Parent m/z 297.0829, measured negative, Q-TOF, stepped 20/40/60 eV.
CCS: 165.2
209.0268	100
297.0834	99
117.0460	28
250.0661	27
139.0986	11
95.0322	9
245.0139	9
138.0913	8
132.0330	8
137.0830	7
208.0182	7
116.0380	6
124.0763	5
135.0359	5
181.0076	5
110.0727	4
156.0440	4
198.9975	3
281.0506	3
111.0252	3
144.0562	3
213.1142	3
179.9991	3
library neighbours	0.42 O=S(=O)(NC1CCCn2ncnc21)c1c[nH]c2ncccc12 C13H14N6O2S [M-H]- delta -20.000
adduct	[M-H]-
neutral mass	298.0900
formula	C12H15FN4O2S
smiles	CC(C)c1nc(NS(=O)(=O)c2ccccc2F)n(C)n1
